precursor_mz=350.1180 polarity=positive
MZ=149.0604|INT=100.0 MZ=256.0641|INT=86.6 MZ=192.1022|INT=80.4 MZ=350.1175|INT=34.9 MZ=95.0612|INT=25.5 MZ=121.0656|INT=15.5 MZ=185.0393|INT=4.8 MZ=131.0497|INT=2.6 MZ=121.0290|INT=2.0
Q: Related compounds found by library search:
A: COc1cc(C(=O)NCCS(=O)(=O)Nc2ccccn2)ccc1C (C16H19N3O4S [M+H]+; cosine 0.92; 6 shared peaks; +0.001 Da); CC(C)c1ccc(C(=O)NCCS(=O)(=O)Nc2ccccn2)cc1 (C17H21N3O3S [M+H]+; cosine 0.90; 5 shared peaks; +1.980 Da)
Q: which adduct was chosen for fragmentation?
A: [M+H]+
Q: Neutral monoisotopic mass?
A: 349.1096
Q: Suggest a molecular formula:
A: C16H19N3O4S
Q: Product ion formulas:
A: 256.0641 C11H14NO4S+; 192.1022 C11H14NO2+; 149.0604 C9H9O2+; 121.0656 C8H9O+; 95.0612 C5H7N2+
Q: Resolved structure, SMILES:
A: CCOc1ccccc1C(=O)NCCS(=O)(=O)Nc1ccccn1
Q: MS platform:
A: Bruker timsTOF Pro 2
Q: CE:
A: 20 eV
Q: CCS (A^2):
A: 180.3
